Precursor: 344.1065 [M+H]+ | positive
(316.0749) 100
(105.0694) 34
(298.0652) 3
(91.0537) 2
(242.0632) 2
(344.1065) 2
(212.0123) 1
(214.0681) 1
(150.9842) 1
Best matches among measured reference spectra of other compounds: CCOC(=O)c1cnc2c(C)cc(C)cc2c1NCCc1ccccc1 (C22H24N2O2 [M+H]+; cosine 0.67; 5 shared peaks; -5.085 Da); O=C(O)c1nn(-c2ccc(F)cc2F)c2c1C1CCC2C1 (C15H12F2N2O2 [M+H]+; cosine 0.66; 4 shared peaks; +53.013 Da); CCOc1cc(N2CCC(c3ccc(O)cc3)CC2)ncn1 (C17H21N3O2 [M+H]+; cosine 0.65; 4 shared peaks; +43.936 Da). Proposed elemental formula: C17H17N3O3S. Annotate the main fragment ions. 316.0749 C15H14N3O3S+, 298.0652 C15H12N3O2S+, 105.0694 C8H9+. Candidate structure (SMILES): CCOC(=O)c1sc(C)c2c(=O)n(CCc3ccccc3)nnc12. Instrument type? Orbitrap ID-X. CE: 30% (normalized).
